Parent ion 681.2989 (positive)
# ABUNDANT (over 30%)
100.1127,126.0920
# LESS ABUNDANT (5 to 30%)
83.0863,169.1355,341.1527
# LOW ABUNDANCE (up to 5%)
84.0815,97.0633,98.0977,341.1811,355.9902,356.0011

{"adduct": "[2M+H]+", "neutral_mass": "340.1457", "formula": "C16H24N2O4S", "fragments": "341.1527 C16H25N2O4S+, 169.1355 C9H17N2O+, 126.0920 C7H12NO+, 100.1127 C6H14N+, 83.0863 C6H11+", "smiles": "CC1CCN(C(=O)NCCOc2ccc(S(C)(=O)=O)cc2)CC1", "name": "N-[2-(4-methanesulfonylphenoxy)ethyl]-4-methylpiperidine-1-carboxamide", "instrument": "Bruker timsTOF Pro 2", "collision_energy": "60 eV", "ccs": "245.2"}
